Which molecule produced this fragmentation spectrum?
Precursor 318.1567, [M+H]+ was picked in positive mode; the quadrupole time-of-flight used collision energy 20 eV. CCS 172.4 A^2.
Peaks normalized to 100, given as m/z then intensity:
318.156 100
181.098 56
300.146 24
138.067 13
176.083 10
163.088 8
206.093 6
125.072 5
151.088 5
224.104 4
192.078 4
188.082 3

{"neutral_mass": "317.1488", "precursor_ion": "C15H20N5O3+", "neutral_losses": "H2O (water) to 300.146", "formula": "C15H19N5O3", "smiles": "CCn1cc(OC2COCC2NC(=O)c2ccc(C)nn2)cn1"}
